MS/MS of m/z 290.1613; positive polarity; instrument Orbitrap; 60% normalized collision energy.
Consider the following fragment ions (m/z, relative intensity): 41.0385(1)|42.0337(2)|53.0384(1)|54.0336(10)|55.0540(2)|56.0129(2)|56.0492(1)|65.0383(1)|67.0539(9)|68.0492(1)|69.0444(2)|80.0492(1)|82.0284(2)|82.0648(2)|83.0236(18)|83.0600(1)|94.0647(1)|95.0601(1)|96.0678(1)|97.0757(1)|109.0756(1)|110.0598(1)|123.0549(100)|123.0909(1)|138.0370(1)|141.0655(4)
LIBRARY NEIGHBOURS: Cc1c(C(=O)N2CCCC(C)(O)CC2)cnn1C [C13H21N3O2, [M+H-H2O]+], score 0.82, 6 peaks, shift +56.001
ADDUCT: [M+H]+
FORMULA: C14H19N5O2
SMILES: c1(C)cc(C(=O)N2CCC(c3nc(C)no3)CC2)n(C)n1
